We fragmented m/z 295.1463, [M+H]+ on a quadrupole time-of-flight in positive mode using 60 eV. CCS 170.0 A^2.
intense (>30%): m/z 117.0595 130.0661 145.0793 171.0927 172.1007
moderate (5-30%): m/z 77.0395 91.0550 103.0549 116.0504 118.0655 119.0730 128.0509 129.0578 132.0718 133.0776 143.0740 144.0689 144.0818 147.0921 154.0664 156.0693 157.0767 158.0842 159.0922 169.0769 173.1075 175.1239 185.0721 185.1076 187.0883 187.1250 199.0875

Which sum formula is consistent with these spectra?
C15H19FN2O3
Exam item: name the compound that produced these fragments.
2-fluoro-N-[1-(2-methoxyacetyl)-2,3-dihydro-1H-indol-4-yl]-2-methylpropanamide
Give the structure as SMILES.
COCC(=O)N1CCc2c(NC(=O)C(C)(C)F)cccc21
